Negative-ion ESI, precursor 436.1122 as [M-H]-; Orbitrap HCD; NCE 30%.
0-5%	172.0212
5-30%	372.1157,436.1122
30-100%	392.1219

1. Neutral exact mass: 437.1205
2. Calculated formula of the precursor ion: C22H21ClF2NO4-
3. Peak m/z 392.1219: C21H21ClF2NO2-
4. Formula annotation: C22H22ClF2NO4
5. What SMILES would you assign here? CC1(C)CCC(C)(C)c2c1cc(C(=O)Nc1cc(F)c(C(=O)O)c(F)c1)c(O)c2Cl
